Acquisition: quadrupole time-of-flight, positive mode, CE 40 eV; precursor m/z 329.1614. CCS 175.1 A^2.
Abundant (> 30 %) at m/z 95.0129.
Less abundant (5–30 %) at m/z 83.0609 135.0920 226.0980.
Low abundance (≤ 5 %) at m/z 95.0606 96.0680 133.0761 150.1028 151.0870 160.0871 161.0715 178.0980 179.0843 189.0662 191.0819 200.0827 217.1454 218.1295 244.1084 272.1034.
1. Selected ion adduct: [M+H]+
2. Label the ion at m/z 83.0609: C4H7N2+
3. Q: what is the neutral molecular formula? C17H20N4O3
4. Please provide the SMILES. Cn1ccnc1C1C(NC(=O)c2ccoc2)CCC(=O)N1C1CC1
